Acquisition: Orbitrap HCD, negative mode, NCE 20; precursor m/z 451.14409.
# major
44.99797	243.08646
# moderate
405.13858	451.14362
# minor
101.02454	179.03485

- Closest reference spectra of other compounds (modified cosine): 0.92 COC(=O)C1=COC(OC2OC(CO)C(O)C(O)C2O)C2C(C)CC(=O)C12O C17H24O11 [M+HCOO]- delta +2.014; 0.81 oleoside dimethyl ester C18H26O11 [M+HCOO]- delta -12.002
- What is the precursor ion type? [M+HCOO]-
- Neutral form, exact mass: 406.1475
- Possible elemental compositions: C15H32Cl2N2O4S (-0.2 ppm), C18H28Cl2F4O (+1.4 ppm), C17H26O11 (-4.0 ppm), C13H31ClN4O4S2 (-4.0 ppm), C20H29Cl2FO3 (-4.7 ppm); 81 CHNOPSFCl formulas within 5 ppm
- What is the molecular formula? C17H26O11
- Major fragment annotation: 405.13858 C17H25O11-, 243.08646 C11H15O6-, 44.99797 CHO2-
- Chemical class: Prenol lipids / Terpene glycosides
- Which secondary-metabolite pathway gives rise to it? Terpenoids > Monoterpenoids > Iridoids monoterpenoids
- Predicted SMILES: COC(=O)C1=COC(OC2OC(CO)C(O)C(O)C2O)C2C1C(O)CC2(C)O
- Give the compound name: Shanzhiside methyl ester
- Which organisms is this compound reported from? Barleria lupulina, Lamium amplexicaule, Phlomoides rotata, Phlomoides tuberosa, among others
